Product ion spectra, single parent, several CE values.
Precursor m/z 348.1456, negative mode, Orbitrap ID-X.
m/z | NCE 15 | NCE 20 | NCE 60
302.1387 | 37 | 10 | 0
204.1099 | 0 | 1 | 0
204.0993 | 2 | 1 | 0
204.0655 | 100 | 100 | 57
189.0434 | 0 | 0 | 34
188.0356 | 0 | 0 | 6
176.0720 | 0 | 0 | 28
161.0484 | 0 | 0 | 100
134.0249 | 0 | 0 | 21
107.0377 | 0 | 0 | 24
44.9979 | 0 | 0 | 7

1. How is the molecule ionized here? [M+HCOO]-
2. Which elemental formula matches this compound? C17H21NO4
3. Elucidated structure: COc1ccc(NC(=O)C2CC(=O)OC23CCCCC3)cc1
